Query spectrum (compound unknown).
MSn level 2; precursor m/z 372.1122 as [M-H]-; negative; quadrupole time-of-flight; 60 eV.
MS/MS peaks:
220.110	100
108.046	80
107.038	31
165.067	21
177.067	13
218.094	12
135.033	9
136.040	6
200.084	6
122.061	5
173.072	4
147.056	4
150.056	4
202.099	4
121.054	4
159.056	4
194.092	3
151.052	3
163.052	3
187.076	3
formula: C19H20ClN3O3
smiles: Cc1cc(=O)c(C(=O)N2CCN(C(=O)Cc3cccc(Cl)c3)CC2)c[nH]1
